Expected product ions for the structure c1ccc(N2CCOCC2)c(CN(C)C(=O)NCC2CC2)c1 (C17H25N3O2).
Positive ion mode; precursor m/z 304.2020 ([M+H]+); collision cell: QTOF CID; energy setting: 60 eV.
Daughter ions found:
    77.039;74
    91.055;682
    93.070;41
    105.070;101
    117.058;311
    118.066;999
    120.081;355
    130.066;287
    131.073;315
    132.081;252
    133.088;130
    134.096;56
    144.081;52
    146.097;244
    148.113;262
    176.107;78
